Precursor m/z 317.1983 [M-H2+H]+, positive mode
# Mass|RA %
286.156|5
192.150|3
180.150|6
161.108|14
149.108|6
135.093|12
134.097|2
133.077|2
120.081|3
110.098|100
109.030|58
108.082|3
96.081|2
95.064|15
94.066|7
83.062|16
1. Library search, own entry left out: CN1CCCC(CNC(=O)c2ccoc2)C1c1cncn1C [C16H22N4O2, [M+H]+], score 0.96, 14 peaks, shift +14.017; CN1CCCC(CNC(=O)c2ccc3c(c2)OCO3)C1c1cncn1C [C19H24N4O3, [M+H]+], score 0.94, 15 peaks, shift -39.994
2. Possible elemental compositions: C14H27FN4O3 (-0.1 ppm), C17H26N4O2 (+3.4 ppm), C17H34OS2 (+4.9 ppm), C16H30O6 (+7.7 ppm), C14H27F5N2 (-8.7 ppm); 14 CHNOPSFCl formulas within 10 ppm
3. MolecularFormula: C17H26N4O2
4. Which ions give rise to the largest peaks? 161.108 C10H13N2+; 110.098 C7H12N+; 83.062 C4H7N2+
5. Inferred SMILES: Cc1noc(C)c1CCNCC1CCCOC1c1cnn(C)c1
6. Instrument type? Bruker timsTOF Pro 2
7. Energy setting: 40 eV
8. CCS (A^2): 179.5
